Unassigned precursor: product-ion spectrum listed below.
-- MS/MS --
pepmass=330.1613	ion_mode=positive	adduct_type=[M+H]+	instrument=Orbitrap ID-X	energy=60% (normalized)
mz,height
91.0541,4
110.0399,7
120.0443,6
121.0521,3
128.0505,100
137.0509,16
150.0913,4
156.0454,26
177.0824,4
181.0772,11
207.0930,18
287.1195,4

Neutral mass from [M+H]+: 330.1613 - 1.0073 = 329.1540 Da.
Formula: C18H20FN3O2, +0.2 ppm, RDBE 10 (one of 21 candidates at 5 ppm).
Interpretation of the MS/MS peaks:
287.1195 C16H16FN2O2+, loss of C2H5N
207.0930 C11H12FN2O+, loss of C7H9NO
181.0772 C9H10FN2O+, loss of C9H11NO
177.0824 C10H10FN2+, loss of C8H11NO2
150.0913 C9H12NO+, loss of C9H9FN2O
137.0509 C7H6FN2+, loss of C11H15NO2
120.0443 C7H6NO+, loss of C11H15FN2O
110.0399 C6H5FN+, loss of C12H16N2O2
91.0541 C7H7+, loss of C11H14FN3O2
Which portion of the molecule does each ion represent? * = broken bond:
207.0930 *CCN(CC*)C(=O)c1ccc(F)c(C)n1
110.0399 *c1ccc(F)c(C)n1
Formula C18H20FN3O2 - structure COc1ccccc1N1CCN(C(=O)c2ccc(F)c(C)n2)CC1.
